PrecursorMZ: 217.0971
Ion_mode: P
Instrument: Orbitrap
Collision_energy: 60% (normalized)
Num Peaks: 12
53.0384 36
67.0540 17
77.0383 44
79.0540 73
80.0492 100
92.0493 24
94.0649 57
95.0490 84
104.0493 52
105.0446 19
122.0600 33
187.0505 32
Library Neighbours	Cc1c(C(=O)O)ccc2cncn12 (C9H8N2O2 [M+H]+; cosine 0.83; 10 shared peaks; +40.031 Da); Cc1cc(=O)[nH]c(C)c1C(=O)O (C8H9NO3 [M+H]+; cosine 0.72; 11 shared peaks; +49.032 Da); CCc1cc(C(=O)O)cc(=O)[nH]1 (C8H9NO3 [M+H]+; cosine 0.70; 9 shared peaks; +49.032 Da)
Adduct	[M+H]+
Candidate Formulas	C12H12N2O2 (-0.3 ppm), C9H16ClF3 (+2.6 ppm), C7H15F3N2S (-4.5 ppm); 4 CHNOPSFCl formulas within 5 ppm
Formula	C12H12N2O2
Fragments	187.0505 C10H7N2O2+
Rdbe	8
Groups	carboxylic acid, pyridine, imidazole
Smiles	Cc1c(C(=O)O)ccc2cnc(C3CC3)n12
Name	3-cyclopropyl-5-methylimidazo[1,5-a]pyridine-6-carboxylic acid
